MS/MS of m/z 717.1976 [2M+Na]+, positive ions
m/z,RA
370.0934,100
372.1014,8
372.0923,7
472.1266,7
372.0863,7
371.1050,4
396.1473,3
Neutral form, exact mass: 347.1037. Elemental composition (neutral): C17H18ClN3O3. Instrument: Bruker timsTOF Pro 2. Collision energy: 20 eV. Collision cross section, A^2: 260.6.
